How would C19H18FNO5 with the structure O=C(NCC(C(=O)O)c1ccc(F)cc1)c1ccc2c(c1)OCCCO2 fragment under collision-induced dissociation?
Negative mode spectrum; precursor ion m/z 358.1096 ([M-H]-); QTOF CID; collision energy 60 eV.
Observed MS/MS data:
77.0407 3
108.0219 27 C6H4O2-
121.0297 7 C7H5O2-
149.0611 100 C9H9O2-
192.0667 54 C10H10NO3-
